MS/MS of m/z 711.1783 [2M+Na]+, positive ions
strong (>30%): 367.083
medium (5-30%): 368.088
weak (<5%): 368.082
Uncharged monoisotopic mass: 344.0943. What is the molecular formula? C16H16N4O3S. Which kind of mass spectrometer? Bruker timsTOF Pro 2. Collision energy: 60 eV. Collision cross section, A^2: 241.0.
